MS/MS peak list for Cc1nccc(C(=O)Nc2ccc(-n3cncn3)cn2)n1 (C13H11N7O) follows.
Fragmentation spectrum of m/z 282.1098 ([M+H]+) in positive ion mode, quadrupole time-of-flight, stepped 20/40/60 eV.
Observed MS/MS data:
Big peaks, over 30%	282.110 [C13H12N7O+], 188.057 [C8H6N5O+]
Mid-size peaks, 5 to 30%	264.100 [C13H10N7+], 254.116 [C12H12N7+], 145.052 [C7H5N4+], 134.035 [C6H4N3O+], 118.041 [C6H4N3+], 95.061 [C5H7N2+], 93.045 [C5H5N2+], 91.030 [C5H3N2+]
Small peaks, up to 5%	255.099, 161.047, 146.036, 133.040, 119.024 [C6H3N2O+], 107.024 [C5H3N2O+], 105.045 [C6H5N2+], 78.035 [C5H4N+]
